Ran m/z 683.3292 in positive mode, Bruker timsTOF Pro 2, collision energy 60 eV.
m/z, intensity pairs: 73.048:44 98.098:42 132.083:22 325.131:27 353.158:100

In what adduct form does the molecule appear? [2M+Na]+. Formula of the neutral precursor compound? C17H22N4O3. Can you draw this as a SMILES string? CCOc1ncccc1-c1nc(C2(NC(C)=O)CCCCC2)no1.
